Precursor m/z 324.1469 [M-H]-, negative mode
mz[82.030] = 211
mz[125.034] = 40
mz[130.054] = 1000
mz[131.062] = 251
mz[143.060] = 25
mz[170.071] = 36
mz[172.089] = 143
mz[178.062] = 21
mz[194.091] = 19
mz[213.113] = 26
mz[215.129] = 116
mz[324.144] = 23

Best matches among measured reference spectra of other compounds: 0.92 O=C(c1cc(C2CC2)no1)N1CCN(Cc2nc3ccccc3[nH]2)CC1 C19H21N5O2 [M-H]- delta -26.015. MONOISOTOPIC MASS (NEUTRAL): 325.1539. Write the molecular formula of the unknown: C17H19N5O2. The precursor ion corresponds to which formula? C17H18N5O2-. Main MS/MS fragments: 215.129 C12H15N4-; 172.089 C10H10N3-; 170.071 C10H8N3-; 131.062 C8H7N2-; 130.054 C8H6N2-; 125.034 C5H5N2O2-; 82.030 C4H4NO-. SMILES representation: Cc1cc(C(=O)N2CCN(Cc3nc4ccccc4[nH]3)CC2)on1. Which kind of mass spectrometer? Bruker timsTOF Pro 2. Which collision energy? 40 eV. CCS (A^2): 181.2.
